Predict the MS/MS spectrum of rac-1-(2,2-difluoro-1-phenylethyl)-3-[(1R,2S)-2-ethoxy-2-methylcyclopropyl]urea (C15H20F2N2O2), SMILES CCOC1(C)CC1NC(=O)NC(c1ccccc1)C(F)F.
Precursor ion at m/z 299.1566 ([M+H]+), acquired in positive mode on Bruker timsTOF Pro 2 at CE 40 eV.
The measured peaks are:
```text
peak 70.065 16 = C4H8N+
peak 71.050 62 = C4H7O+
peak 72.081 4 = C4H10N+
peak 80.032 3 = C2H4F2N+
peak 86.060 9 = C4H8NO+
peak 87.068 36 = C4H9NO+
peak 88.076 39 = C4H10NO+
peak 91.055 69 = C7H7+
peak 98.098 3 = C6H12N+
peak 99.082 66 = C6H11O+
peak 114.057 3 = C5H8NO2+
peak 116.107 19 = C6H14NO+
peak 118.066 25
peak 138.073 4
peak 141.052 100 = C8H7F2+
peak 201.085 4 = C9H11F2N2O+
```
